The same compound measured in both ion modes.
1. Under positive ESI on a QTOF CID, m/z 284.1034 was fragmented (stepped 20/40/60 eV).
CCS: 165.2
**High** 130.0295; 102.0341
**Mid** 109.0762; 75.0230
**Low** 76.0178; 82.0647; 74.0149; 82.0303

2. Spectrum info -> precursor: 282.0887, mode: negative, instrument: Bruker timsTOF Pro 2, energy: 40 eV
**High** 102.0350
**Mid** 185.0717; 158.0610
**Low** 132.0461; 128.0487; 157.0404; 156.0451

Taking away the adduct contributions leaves 283.0961 from 284.1034 as [M+H]+; 283.0960 from 282.0887 as [M-H]-.
Composition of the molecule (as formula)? C15H13N3O3
Note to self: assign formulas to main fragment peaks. from the [M-H]- precursor, 185.0717 C11H9N2O-; 158.0610 C10H8NO-; 102.0350 C7H4N-
Structure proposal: N#Cc1ccc(C(=O)N(C2CC2)C2CC(=O)NC2=O)cc1
